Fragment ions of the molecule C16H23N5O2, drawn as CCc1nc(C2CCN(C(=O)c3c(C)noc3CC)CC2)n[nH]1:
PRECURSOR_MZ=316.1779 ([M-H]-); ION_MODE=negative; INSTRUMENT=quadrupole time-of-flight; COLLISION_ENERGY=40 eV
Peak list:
strong (>30%): 179.131
medium (5-30%): 122.073 135.080 150.104 153.067 162.104 164.107 177.115
weak (<5%): 316.179
